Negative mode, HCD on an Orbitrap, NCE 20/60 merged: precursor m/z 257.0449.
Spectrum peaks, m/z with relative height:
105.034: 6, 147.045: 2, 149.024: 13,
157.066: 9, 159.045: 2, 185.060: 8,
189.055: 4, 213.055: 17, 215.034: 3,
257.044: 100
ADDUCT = [M-H]-
FORMULA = C14H10O5
CLASS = Organoheterocyclic compounds > Benzopyrans > 1-benzopyrans
NP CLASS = Polyketides; Xanthones
GROUPS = phenol; benzene ring
SMILES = Cc1cc(O)cc2oc3cc(O)cc(O)c3c(=O)c12
NAME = Norlichexanthone
REPORTED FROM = Penicillium griseofulvum, Penicillium concentricum, Penicillium canescens
